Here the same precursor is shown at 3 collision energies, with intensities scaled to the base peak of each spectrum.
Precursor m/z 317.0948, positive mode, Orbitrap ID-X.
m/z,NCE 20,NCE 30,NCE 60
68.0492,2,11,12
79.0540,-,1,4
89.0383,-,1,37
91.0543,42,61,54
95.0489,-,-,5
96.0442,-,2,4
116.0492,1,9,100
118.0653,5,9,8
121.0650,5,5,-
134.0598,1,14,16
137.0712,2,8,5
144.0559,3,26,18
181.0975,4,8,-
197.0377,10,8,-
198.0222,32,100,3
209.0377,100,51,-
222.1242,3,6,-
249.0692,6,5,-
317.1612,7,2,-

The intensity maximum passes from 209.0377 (C9H9N2O2S+) at low energy to 116.0492 (C8H6N+) at high energy.
{"adduct": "[M+H]+", "fragments": "209.0377 C9H9N2O2S+; 198.0222 C8H8NO3S+; 134.0598 C8H8NO+; 116.0492 C8H6N+; 91.0543 C7H7+; 89.0383 C7H5+; 68.0492 C4H6N+", "formula": "C16H16N2O3S", "smiles": "Cc1cccc(S(=O)(=O)N2CC3C4C=CC(O4)C3C2)c1C#N"}
